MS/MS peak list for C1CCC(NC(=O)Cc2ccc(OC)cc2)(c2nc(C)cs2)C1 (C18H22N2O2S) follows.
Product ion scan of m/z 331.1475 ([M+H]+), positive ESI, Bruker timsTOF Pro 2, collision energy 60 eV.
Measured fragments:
m/z: 100.023; 112.022; 121.066; 137.031; 138.038; 151.046; 164.054; 166.070
abundance: 89; 34; 39; 25; 31; 19; 26; 100
